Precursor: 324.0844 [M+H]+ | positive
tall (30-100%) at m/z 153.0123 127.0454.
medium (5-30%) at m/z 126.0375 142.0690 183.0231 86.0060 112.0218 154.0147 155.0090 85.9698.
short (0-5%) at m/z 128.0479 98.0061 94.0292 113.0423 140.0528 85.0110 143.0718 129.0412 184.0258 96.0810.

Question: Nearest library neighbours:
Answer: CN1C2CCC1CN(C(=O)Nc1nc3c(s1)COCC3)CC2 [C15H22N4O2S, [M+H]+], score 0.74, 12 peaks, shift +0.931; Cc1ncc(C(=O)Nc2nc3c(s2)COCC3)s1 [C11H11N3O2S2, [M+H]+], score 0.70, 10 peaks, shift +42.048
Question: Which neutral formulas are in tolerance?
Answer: C12H11F2N7S (+2.0 ppm), C14H17N3O2S2 (+2.8 ppm), C12H14N5O4P (-3.8 ppm), C16H15F2NO2S (-6.3 ppm), C14H12ClF2N5 (+6.8 ppm); 73 CHNOPSFCl formulas within 10 ppm
Question: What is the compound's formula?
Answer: C14H17N3O2S2
Question: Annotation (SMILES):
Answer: CC(C)(C)c1ncsc1C(=O)Nc1nc2c(s1)COCC2
Question: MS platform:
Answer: Bruker timsTOF Pro 2
Question: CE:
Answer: 60 eV
Question: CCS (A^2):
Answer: 178.3
